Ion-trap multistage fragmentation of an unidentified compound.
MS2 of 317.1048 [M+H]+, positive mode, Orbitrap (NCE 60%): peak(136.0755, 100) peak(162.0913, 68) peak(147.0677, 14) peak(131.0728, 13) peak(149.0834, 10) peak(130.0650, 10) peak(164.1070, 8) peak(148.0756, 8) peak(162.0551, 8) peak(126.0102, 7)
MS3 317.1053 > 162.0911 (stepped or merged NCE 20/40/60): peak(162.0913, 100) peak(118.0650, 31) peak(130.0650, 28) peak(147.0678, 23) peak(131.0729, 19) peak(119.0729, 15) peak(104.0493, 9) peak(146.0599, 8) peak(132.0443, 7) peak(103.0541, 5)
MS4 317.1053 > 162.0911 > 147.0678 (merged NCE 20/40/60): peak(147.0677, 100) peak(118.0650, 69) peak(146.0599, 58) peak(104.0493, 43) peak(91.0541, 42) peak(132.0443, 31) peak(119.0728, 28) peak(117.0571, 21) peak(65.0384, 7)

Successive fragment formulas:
C17H18ClN2O2+ -(C7H6ClNO)-> C10H12NO+ -(CH3)-> C9H9NO+
Formula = C17H17ClN2O2
Smiles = COc1ccc2c(c1)CCCN2C(=O)Nc1ccc(Cl)cc1
